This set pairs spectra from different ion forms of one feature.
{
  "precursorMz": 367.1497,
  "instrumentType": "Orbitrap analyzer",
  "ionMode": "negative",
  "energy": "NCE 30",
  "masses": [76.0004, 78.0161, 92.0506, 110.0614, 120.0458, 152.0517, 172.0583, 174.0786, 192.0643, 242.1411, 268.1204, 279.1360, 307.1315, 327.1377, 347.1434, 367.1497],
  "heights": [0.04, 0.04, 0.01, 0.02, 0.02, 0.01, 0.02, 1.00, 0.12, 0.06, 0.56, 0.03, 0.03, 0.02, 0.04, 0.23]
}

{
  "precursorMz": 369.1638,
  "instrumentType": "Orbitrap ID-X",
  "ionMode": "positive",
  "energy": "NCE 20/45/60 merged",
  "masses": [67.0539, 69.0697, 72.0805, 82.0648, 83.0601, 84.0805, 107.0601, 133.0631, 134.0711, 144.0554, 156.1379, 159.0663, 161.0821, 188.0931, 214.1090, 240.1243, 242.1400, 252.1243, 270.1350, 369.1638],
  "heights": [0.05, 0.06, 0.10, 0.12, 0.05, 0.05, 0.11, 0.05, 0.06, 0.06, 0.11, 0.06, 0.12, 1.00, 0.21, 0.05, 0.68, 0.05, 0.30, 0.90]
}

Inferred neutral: 368.1570 from 367.1497 as [M-H]-; 368.1565 from 369.1638 as [M+H]+
FORMULA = C16H19F3N6O
FRAGMENTS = from the [M+H]+ precursor, 270.1350 C14H16N5O+, 242.1400 C13H16N5+, 214.1090 C11H12N5+, 188.0931 C9H10N5+, 82.0648 C5H8N+
SMILES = Cn1nccc1-c1ccc(N2CCC(C(=O)NCC(F)(F)F)CC2)nn1
